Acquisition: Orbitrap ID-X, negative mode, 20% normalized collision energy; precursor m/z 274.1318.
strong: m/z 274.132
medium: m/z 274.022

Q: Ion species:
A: [M-H]-
Q: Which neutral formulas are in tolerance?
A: C8H20F3N5S (-0.3 ppm), C10H18FN5O3 (-1.1 ppm), C11H22N3O3P (-2.9 ppm), C13H17N5O2 (+3.1 ppm), C13H25NOS2 (+4.8 ppm); 6 CHNOPSFCl formulas within 5 ppm
Q: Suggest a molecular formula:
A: C13H17N5O2
